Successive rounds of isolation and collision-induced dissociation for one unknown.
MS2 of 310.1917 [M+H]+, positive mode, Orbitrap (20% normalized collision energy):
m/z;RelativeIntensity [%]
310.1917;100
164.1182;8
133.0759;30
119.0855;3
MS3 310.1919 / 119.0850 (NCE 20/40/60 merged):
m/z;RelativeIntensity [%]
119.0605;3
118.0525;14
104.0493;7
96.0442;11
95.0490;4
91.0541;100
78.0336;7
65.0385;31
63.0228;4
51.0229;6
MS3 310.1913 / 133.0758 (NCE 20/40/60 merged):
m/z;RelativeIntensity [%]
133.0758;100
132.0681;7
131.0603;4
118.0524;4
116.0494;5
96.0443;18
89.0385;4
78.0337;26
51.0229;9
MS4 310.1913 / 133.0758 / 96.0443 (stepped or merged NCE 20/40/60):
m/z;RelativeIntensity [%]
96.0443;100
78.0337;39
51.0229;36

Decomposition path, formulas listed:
C19H24N3O+, minus C10H13N3O gives C9H11+
C19H24N3O+, minus C11H15NO gives C8H9N2+
{"formula": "C19H23N3O", "smiles": "CCC(C(=O)N(C)C1CN(c2ccccn2)C1)c1ccccc1"}
